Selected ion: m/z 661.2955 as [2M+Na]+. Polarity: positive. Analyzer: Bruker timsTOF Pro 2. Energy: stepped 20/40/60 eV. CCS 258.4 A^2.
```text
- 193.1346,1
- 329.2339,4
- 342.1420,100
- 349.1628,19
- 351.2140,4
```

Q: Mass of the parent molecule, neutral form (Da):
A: 319.1532
Q: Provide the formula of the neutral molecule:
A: C16H21N3O4
Q: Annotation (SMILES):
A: c1(C2COCCN2C(=O)c2cc(C)oc2C)nnc(C(C)C)o1
